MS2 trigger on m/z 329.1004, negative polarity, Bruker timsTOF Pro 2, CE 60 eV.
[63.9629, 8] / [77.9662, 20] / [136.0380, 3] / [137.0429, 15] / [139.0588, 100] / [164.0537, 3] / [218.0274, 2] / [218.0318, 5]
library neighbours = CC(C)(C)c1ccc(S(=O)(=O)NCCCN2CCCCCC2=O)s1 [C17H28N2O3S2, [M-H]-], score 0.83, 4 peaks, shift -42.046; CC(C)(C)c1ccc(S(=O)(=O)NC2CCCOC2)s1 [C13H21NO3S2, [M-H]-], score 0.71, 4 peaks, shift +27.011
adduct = [M-H]-
candidate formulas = C14H22N2O3S2 (+1.5 ppm), C11H23FN2O4S2 (-2.0 ppm), C10H18F3N4O3P (+2.5 ppm), C9H17F3N6O2S (-2.7 ppm), C16H20F2O3S (-7.4 ppm); 70 CHNOPSFCl formulas within 10 ppm
formula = C14H22N2O3S2
smiles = CC(C)(C)c1ccc(S(=O)(=O)NC2(CC(N)=O)CCC2)s1
name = 2-[1-(5-tert-butylthiophene-2-sulfonamido)cyclobutyl]acetamide
